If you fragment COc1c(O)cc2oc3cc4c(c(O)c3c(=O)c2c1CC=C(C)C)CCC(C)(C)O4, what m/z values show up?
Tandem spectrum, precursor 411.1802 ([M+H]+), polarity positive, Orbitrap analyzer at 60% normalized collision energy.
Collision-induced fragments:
243.0651 119 C14H11O4+
271.0600 160 C15H11O5+
284.0318 212 C15H8O6+
297.0394 71 C16H9O6+
299.0550 999 C16H11O6+
322.0835 62 C19H14O5+
337.1067 71 C20H17O5+
355.1175 137 C20H19O6+
